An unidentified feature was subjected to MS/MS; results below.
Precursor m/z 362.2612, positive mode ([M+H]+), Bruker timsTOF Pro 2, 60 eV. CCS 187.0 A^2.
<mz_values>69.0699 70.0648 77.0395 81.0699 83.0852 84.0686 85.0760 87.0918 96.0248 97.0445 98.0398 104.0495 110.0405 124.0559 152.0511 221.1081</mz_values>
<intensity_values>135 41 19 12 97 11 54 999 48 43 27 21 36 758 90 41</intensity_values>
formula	C21H32FN3O
groups	amide; tertiary amine; pyridine; piperazine; aryl fluoride
smiles	CC(C)C1CCC(N2CCN(C(=O)CCc3cncc(F)c3)CC2)CC1
